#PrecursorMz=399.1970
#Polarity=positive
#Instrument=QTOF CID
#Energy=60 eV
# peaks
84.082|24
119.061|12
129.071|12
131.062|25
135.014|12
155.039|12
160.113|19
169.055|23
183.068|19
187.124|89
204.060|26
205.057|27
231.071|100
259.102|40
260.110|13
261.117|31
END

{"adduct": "[M+H]+", "formula": "C20H26N6OS", "groups": "aniline nitrogen; thioether; benzene ring; piperidine", "smiles": "CC(C)Cc1nc(CSc2nnc(N3CCCCC3)n2-c2ccccc2)no1"}
